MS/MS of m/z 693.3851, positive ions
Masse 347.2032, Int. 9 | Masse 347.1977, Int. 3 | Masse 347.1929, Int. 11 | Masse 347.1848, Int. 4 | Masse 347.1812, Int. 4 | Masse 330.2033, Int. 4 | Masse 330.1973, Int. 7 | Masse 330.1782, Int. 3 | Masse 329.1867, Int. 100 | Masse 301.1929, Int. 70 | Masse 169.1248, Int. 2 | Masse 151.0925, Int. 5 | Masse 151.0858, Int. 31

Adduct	[2M+H]+
Formula	C19H26N2O4
Fragments	347.1977 C19H27N2O4+; 329.1867 C19H25N2O3+; 301.1929 C18H25N2O2+; 151.0858 C8H11N2O+
Smiles	CC(=O)Nc1ccc(NC(=O)C(C)(CC(=O)O)C2CCCCC2)cc1
Name	3-cyclohexyl-3-[(4-acetamidophenyl)carbamoyl]-3-methylpropanoic acid
Instrument	Bruker timsTOF Pro 2
Collision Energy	40 eV
Ccs	267.9
